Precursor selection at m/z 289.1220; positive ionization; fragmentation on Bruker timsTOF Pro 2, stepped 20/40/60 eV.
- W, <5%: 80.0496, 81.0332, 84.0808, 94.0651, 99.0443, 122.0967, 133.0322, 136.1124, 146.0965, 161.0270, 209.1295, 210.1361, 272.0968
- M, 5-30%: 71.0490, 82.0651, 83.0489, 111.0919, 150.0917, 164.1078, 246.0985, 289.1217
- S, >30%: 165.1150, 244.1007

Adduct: [M+H]+. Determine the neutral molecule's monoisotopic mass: 288.1144. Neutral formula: C12H20N2O4S. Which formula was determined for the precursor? C12H21N2O4S+. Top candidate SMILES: C(=O)(N1CCC(C)(C(N)=O)C1)C1(S(C)(=O)=O)CCC1.
